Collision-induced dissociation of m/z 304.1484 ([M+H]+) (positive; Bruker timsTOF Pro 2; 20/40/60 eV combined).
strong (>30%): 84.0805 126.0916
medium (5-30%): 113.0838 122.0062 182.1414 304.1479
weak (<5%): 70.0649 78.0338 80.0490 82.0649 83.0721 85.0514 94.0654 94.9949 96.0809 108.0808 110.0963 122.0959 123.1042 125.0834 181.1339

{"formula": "C16H21N3OS", "smiles": "CC(=O)N(CC1CCCN1Cc1cc(C#N)cs1)C1CC1"}
